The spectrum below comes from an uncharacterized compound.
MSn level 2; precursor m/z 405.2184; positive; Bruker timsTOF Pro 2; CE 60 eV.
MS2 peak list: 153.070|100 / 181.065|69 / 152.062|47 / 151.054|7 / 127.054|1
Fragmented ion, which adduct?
[M+H]+
Monoisotopic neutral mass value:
404.2100
The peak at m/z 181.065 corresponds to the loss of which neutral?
C12H20N2O2
What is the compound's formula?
C25H28N2O3
Unsaturation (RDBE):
13
Connectivity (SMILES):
COc1ccc(C(CNC(=O)c2ccc(-c3ccccc3)cc2)N(C)C)cc1OC
